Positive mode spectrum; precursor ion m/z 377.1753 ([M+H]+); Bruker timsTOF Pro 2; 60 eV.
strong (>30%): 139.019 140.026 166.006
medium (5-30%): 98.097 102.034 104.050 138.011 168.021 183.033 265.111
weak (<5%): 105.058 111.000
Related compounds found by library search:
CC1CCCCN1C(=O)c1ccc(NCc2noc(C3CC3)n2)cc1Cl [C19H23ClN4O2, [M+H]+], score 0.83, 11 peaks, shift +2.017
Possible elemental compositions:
C13H27ClF2N4O4 (-2.3 ppm), C19H25ClN4O2 (+3.8 ppm), C24H25ClN2 (-6.9 ppm); 94 CHNOPSFCl formulas within 10 ppm
State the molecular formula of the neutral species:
C19H25ClN4O2
Putative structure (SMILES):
CC(C)c1noc(CNc2ccc(C(=O)N3CCCCC3C)c(Cl)c2)n1
Q: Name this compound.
3-chloro-4-(2-methylpiperidine-1-carbonyl)-N-{[3-(propan-2-yl)-1,2,4-oxadiazol-5-yl]methyl}aniline
